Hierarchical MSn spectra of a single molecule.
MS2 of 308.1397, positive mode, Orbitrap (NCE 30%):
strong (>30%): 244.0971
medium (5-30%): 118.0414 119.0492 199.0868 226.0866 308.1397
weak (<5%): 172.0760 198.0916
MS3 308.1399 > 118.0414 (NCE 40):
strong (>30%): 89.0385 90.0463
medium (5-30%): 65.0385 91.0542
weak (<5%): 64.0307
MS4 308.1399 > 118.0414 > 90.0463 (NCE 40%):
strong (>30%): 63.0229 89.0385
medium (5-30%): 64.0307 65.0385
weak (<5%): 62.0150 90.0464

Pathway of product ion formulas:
C18H18N3O2+ -(C10H12N3O)-> C8H6O+ -(CO)-> C7H6+
1. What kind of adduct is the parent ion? [M+H]+
2. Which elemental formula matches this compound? C18H17N3O2
3. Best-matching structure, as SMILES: Cc1ccc(OCc2cccc(C(=O)N3CC(C#N)C3)c2)cn1
